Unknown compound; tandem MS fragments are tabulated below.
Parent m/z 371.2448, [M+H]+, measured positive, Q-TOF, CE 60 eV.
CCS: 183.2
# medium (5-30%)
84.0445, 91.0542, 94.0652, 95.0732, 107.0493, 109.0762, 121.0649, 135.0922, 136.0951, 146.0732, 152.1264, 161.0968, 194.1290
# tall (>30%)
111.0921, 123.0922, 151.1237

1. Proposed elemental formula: C21H30N4O2
2. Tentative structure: CCC(NC(=O)N1CCC(c2ccc(OC)cc2)C1)c1c(C)nn(C)c1C
